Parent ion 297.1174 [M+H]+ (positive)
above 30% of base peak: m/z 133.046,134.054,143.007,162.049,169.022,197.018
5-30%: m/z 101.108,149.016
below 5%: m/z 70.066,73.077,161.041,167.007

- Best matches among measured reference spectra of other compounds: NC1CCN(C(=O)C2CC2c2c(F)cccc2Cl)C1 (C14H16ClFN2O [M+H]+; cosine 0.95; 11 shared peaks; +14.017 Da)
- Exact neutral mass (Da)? 296.1092
- Write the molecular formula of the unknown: C15H18ClFN2O
- Fragment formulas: 197.018 C10H7ClFO+; 169.022 C9H7ClF+; 161.041 C10H6FO+; 143.007 C7H5ClF+; 134.054 C9H7F+; 133.046 C9H6F+; 101.108 C5H13N2+
- Structurally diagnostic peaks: 70.066 = pyrrolinium (proline/pyrrolidine immonium)
- Which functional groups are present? amide; secondary amine; benzene ring; pyrrolidine; aryl fluoride; aryl chloride
- Structural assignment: CN(C(=O)C1CC1c1c(F)cccc1Cl)C1CCNC1
- Instrument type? Bruker timsTOF Pro 2
- Which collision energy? 40 eV
- Collision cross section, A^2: 169.9
